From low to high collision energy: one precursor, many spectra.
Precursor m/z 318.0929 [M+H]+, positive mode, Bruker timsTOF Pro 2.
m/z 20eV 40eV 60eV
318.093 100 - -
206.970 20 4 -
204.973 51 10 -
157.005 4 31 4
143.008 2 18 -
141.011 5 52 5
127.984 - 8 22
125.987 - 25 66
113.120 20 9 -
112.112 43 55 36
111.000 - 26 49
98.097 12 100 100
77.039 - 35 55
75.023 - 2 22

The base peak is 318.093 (C14H21ClNO3S+) when the collision energy is low and 98.097 (C6H12N+) when it is high.
{"fragments": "204.973 C7H6ClO3S+; 141.011 C7H6ClO+; 125.987 C6H3ClO+; 113.120 C7H15N+; 112.112 C7H14N+; 111.000 C6H4Cl+; 98.097 C6H12N+; 77.039 C6H5+", "formula": "C14H20ClNO3S", "smiles": "COc1cc(S(=O)(=O)N2CC(C)CC(C)C2)ccc1Cl"}
